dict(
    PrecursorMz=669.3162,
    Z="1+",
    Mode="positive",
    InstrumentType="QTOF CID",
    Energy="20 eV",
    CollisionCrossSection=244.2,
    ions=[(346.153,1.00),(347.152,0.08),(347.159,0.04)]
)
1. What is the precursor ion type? [2M+Na]+
2. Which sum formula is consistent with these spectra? C19H21N3O2
